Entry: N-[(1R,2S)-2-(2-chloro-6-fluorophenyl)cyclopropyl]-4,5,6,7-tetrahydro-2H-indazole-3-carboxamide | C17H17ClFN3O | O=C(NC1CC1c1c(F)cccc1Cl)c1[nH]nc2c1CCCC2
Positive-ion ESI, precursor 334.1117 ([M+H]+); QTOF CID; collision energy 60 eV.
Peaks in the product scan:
short (<5%): [80.050 / 91.055 / 121.077 / 134.053]
medium (5-30%): [77.040 / 94.066 / 121.040]
tall (>30%): [149.072]
